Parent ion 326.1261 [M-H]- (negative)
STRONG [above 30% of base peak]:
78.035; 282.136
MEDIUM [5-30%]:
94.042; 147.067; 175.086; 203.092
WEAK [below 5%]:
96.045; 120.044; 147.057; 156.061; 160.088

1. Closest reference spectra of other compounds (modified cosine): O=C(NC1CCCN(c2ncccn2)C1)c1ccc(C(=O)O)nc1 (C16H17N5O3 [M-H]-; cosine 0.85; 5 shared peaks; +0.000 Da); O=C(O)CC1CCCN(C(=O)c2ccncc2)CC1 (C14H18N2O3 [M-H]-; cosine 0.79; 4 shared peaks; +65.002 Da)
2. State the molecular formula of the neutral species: C16H17N5O3
3. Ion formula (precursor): C16H16N5O3-
4. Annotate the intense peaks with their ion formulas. 282.136 C15H16N5O-; 203.092 C10H11N4O-; 147.067 C7H7N4-; 94.042 C4H4N3-; 78.035 C5H4N-
5. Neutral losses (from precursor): CO2 (carbon dioxide) to 282.136
6. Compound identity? 5-{[1-(pyrimidin-2-yl)piperidin-4-yl]carbamoyl}pyridine-2-carboxylic acid
7. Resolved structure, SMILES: O=C(NC1CCN(c2ncccn2)CC1)c1ccc(C(=O)O)nc1
8. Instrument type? Bruker timsTOF Pro 2
9. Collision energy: 40 eV
10. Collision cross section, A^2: 192.6
